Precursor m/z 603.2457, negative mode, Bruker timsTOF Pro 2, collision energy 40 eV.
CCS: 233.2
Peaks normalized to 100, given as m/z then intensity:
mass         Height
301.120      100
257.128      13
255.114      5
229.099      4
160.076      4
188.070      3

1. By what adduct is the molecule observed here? [2M-H]-
2. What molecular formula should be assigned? C16H18N2O4
3. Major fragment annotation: 301.120 C16H17N2O4-, 257.128 C15H17N2O2-, 255.114 C15H15N2O2-, 229.099 C13H13N2O2-, 188.070 C11H10NO2-, 160.076 C10H10NO-
4. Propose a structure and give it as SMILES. OC(=O)C1CCCN1C(=O)c1ccc(N2CCCC2=O)cc1
